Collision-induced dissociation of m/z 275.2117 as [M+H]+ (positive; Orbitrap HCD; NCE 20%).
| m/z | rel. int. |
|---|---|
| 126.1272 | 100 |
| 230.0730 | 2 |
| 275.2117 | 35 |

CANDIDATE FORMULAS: C17H26N2O (-0.3 ppm), C14H27FN2O2 (-4.5 ppm)
FORMULA: C17H26N2O
CLASS: Carboxylic acids and derivatives / Amino acids, peptides, and analogues
SMILES: CCCN1CCCCC1C(=O)Nc1c(C)cccc1C
NAME: Ropivacaine
